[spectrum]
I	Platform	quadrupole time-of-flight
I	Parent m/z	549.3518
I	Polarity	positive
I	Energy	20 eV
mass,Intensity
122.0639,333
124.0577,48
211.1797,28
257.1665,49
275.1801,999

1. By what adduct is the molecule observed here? [2M+H]+
2. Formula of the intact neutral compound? C13H26N2O2S
3. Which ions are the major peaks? 122.0639 C4H12NOS+
4. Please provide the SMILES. CC(CS(C)=O)NC(=O)NCCC1CCCCC1
